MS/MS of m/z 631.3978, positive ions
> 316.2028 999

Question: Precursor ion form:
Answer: [2M+H]+
Question: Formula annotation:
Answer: C18H25N3O2
Question: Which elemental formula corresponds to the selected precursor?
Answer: C36H51N6O4+
Question: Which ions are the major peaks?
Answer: 316.2028 C18H26N3O2+
Question: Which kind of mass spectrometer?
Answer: Bruker timsTOF Pro 2
Question: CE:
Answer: 20 eV
Question: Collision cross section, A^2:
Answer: 239.4
